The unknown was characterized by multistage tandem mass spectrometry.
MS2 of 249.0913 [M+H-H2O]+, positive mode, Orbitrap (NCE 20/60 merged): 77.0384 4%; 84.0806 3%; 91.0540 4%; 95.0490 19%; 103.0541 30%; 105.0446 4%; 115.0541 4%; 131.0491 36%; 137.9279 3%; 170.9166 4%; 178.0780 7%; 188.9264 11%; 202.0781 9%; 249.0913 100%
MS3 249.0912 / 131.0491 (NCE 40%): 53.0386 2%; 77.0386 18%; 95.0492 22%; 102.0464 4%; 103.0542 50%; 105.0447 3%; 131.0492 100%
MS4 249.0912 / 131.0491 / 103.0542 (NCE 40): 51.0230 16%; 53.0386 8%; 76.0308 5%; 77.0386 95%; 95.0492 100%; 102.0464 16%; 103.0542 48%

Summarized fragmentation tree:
C17H13O2+, minus C8H6O gives C9H7O+, minus CO gives C8H7+
1. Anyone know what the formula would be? C17H14O3
2. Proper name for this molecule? 2-HBA
3. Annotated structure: O=C(C=Cc1ccccc1O)C=Cc1ccccc1O
